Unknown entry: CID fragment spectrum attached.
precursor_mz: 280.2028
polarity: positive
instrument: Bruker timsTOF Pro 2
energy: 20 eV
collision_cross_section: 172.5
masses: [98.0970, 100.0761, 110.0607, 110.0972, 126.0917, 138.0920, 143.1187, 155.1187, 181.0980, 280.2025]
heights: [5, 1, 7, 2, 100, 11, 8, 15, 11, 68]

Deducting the [M+H]+ adduct from the precursor gives 280.2028 - 1.0073 = 279.1955 Da.
Neutral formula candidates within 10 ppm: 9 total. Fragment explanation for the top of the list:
C12H26FN3O3 -1.1 ppm, 9%
C15H25N3O2 +3.0 ppm, 100%
C8H22FN9O +8.6 ppm, 82%
C12H29N3O2S -9.0 ppm, 9%
Top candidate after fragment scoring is C15H25N3O2 at +3.0 ppm with RDBE 5.
Candidate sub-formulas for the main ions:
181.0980 C9H13N2O2+, loss of C6H13N
155.1187 C8H15N2O+, loss of C7H11NO
143.1187 C7H15N2O+, loss of C8H11NO
138.0920 C8H12NO+, loss of C7H14N2O
126.0917 C7H12NO+, loss of C8H14N2O
110.0607 C6H8NO+, loss of C9H18N2O
98.0970 C6H12N+, loss of C9H14N2O2
Parts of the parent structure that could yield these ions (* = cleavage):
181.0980 *C(=O)NCc1c(CC)noc1CC
155.1187 *CNC(=O)NC1CCCC1C
143.1187 *NC(=O)NC1CCCC1C
138.0920 *Cc1c(CC)noc1CC
Output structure CCc1noc(CC)c1CNC(=O)NC1CCCC1C, formula C15H25N3O2.
